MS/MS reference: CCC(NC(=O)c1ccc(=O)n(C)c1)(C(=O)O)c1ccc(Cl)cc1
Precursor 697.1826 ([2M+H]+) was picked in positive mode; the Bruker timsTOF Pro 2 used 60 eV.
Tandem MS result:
```
#1 peak 349.094 / 100 [C17H18ClN2O4+]
#2 peak 303.090 / 79 [C16H16ClN2O2+]
#3 peak 166.088 / 5
#4 peak 153.067 / 79 [C7H9N2O2+]
#5 peak 136.039 / 21 [C7H6NO2+]
```
CCS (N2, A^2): 289.3
